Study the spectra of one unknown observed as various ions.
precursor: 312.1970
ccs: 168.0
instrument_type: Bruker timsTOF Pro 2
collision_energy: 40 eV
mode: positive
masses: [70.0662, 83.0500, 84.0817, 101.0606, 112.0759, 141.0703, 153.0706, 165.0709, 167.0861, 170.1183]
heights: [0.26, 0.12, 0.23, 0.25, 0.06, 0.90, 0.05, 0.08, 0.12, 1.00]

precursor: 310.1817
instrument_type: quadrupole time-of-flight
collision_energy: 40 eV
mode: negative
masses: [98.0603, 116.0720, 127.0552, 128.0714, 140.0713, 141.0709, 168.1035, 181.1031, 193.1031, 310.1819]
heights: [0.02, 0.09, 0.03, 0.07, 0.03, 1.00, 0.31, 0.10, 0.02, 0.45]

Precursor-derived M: 311.1897 from 312.1970 as [M+H]+; 311.1890 from 310.1817 as [M-H]-.
1. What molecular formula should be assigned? C20H25NO2
2. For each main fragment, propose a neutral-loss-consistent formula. from the [M-H]- precursor, 181.1031 C14H13-; 168.1035 C9H14NO2-; 141.0709 C11H9-; 128.0714 C6H10NO2-; 116.0720 C5H10NO2-
3. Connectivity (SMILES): O=C(O)CCCCN1CCCC1Cc1ccc2ccccc2c1
